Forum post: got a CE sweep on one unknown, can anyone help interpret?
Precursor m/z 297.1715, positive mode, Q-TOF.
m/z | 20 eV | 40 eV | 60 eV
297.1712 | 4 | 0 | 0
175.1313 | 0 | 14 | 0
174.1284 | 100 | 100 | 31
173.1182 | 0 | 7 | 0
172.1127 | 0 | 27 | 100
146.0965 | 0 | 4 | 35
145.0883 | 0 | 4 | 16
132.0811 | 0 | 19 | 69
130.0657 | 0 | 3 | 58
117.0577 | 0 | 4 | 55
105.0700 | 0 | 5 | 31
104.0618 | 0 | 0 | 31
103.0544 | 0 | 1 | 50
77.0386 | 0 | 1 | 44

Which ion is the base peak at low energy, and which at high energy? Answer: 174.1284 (C12H16N+) and 172.1127 (C12H14N+), respectively.
adduct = [M+H]+
formula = C17H20N4O
smiles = CC(NC(=O)c1cnccn1)c1cccc(N2CCCC2)c1
